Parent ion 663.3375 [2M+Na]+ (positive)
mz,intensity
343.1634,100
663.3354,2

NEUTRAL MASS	320.1736
FORMULA	C17H24N2O4
PRECURSOR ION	C34H48N4NaO8+
INSTRUMENT	Bruker timsTOF Pro 2
COLLISION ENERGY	20/40/60 eV combined
CCS	250.2
